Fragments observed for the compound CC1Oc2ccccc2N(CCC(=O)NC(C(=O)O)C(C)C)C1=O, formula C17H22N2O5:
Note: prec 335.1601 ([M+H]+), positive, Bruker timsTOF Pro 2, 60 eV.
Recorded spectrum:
77.039 7 C6H5+
93.034 7 C6H5O+
103.055 9 C8H7+
120.045 100 C7H6NO+
120.081 5 C8H10N+
131.049 8 C9H7O+
133.052 6 C8H7NO+
148.076 63 C9H10NO+
